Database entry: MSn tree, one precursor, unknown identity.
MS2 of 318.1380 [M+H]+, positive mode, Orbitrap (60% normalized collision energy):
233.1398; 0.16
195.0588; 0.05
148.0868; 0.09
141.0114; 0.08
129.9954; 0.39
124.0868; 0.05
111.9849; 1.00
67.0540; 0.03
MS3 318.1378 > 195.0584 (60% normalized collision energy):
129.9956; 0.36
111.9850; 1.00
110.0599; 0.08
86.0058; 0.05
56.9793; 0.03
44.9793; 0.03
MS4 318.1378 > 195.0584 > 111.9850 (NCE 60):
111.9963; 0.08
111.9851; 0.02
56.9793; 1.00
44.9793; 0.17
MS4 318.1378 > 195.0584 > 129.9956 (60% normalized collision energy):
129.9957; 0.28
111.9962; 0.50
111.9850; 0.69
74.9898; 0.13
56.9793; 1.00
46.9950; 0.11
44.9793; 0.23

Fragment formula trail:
C15H20N5OS+ -(C6H9N3)-> C9H11N2OS+ -(C5H9N)-> C4H2NOS+
Formula	C15H19N5OS
Name	N,5-dimethyl-N-[1-(1,3-thiazole-4-carbonyl)piperidin-3-yl]pyrimidin-2-amine
Smiles	Cc1cnc(N(C)C2CCCN(C(=O)c3cscn3)C2)nc1
